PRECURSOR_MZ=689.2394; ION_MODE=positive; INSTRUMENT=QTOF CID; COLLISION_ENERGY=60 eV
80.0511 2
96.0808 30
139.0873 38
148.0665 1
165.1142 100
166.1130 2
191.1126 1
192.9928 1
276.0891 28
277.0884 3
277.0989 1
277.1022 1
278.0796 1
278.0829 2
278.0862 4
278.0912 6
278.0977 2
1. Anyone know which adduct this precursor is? [2M+H]+
2. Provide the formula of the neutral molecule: C16H17ClN6O
3. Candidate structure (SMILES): c1ccc(-c2nnc(CN3CCCC3Cn3cncn3)o2)c(Cl)c1
